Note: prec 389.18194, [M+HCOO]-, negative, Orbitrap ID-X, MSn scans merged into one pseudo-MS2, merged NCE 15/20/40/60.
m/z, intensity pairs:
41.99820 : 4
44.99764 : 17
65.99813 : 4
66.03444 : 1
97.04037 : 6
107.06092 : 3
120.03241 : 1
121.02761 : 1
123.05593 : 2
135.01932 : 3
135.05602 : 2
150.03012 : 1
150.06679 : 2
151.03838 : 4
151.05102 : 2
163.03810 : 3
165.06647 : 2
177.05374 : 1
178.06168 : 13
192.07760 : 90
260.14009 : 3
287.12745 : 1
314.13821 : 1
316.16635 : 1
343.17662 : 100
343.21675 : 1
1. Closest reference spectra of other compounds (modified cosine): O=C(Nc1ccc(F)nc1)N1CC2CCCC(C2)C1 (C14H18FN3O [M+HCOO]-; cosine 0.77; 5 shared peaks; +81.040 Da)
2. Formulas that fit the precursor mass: C13H24F4N4O2 (+0.6 ppm), C18H27ClF2N2 (+1.9 ppm), C18H24N4O3 (-3.2 ppm); 23 CHNOPSFCl formulas within 5 ppm
3. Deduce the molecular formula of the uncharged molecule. C18H24N4O3
4. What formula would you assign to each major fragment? 343.17662 C18H23N4O3-, 192.07760 C9H10N3O2-, 178.06168 C8H8N3O2-
5. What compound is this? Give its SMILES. CCc1noc2nc(C)n(CC(=O)NCCC3=CCCCC3)c(=O)c12
